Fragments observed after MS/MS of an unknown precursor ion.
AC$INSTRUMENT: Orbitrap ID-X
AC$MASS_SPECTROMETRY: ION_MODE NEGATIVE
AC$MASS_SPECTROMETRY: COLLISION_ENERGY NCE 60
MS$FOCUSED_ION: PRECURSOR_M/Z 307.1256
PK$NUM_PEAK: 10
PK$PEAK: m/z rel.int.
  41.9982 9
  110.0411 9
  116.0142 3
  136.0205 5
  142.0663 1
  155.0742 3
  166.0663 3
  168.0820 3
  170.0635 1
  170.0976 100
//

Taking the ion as [M-H]-, the neutral mass is 307.1256 + 1.0073 = 308.1329 Da.
Of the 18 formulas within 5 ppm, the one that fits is C19H17FN2O (+1.2 ppm, RDBE 12).
Fragments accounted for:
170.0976 C12H12N-, loss of C7H4FNO
155.0742 C11H9N-, loss of C8H7FNO
136.0205 C7H3FNO-, loss of C12H13N
110.0411 C6H5FN-, loss of C13H11NO
41.9982 CNO-, loss of C18H16FN; cyanate
Substructures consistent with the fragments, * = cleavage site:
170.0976 *c1c(C)c(CC)nc2ccccc12
136.0205 *C(=O)Nc1ccc(F)cc1
110.0411 *Nc1ccc(F)cc1
On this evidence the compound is 2-ethyl-N-(4-fluorophenyl)-3-methylquinoline-4-carboxamide (C19H17FN2O), SMILES CCc1nc2ccccc2c(C(=O)Nc2ccc(F)cc2)c1C.
